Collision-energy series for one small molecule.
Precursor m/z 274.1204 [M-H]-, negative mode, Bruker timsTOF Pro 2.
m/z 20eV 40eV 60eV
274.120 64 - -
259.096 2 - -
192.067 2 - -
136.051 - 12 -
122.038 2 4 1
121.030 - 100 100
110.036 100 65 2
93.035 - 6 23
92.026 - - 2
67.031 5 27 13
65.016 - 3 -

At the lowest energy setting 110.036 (C4H4N3O-) is the base peak; at the highest, 121.030 (C7H5O2-) is.
1. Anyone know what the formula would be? C14H17N3O3
2. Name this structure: N-[2-(3,4-dimethoxyphenyl)ethyl]-1H-pyrazole-3-carboxamide
3. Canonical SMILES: COc1ccc(CCNC(=O)c2cc[nH]n2)cc1OC
